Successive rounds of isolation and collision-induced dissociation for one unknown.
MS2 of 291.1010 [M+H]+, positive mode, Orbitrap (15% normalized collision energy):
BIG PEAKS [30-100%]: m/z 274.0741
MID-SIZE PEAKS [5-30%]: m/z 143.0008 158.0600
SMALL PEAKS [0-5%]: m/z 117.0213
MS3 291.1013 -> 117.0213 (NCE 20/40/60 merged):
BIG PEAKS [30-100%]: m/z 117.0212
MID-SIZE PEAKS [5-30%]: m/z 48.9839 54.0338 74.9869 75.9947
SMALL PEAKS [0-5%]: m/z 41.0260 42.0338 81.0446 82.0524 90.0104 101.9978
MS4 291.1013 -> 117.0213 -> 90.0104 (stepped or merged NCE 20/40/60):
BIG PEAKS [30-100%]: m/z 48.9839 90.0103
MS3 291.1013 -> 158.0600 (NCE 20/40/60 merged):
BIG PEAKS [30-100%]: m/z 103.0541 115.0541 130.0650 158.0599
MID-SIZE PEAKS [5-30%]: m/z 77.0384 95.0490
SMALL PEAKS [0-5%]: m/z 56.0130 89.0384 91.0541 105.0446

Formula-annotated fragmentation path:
C14H16ClN4O+ -(C10H10N2O)-> C4H6ClN2+ -(CHN)-> C3H5ClN+
C14H16ClN4O+ -(C4H8ClN3)-> C10H8NO+
- Write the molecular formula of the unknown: C14H15ClN4O
- Canonical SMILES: C1(NC(=O)c2c(Cl)cnn2C)Cc2ccccc2C1N
